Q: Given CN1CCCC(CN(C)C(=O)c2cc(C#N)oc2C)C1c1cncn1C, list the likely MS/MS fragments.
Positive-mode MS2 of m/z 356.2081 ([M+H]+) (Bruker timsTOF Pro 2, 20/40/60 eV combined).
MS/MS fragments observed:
strong (>30%): 110.0970 134.0242 356.2090
medium (5-30%): 83.0611 95.0623 135.0927 192.1502 325.1666
Ion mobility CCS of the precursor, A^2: 189.3
